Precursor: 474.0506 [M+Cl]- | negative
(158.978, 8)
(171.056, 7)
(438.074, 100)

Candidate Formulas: C12H24F2N3O6PS2 (0.0 ppm), C19H16F3N3O4S (-0.4 ppm), C14H17ClF3N7O2S (+1.6 ppm), C13H19Cl2F4N5O3 (+2.5 ppm); 147 CHNOPSFCl formulas within 5 ppm
Formula: C19H16F3N3O4S
Fragments: 438.074 C19H15F3N3O4S-, 171.056 C10H7N2O-
Rdbe: 12
Smiles: O=c1ccc(-c2ccccc2)nn1CCNS(=O)(=O)c1ccc(OC(F)(F)F)cc1
Instrument: Orbitrap ID-X
Collision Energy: NCE 15%
